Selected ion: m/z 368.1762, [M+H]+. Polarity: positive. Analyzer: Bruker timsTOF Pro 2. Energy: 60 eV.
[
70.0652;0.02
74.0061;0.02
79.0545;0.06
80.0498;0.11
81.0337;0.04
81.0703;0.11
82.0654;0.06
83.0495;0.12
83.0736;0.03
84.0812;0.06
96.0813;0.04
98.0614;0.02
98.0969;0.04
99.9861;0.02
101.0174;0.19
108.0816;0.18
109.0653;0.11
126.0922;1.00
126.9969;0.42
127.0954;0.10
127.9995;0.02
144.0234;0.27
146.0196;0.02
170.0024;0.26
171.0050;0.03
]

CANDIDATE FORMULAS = C14H30N3O4PS (-1.5 ppm), C15H30ClN3O3S (-2.0 ppm), C16H31ClNO4P (+2.7 ppm), C16H25N5O3S (+3.0 ppm), C21H25N3OS (-7.9 ppm); 56 CHNOPSFCl formulas within 10 ppm
FORMULA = C16H25N5O3S
SMILES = O=C(N)c1cnc(NC(=O)CC2CCCN(C(=O)NCC(C)C)C2)s1
